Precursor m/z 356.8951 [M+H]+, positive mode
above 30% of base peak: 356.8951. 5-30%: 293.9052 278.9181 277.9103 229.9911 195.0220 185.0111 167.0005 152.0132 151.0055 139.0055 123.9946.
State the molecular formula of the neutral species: C8H6ClIN2O2S. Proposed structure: CS(=O)(=O)c1nc2cc(I)c(Cl)cc2[nH]1. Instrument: Orbitrap ID-X, MSn scans merged into one pseudo-MS2. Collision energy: merged NCE 20/40/45/60.
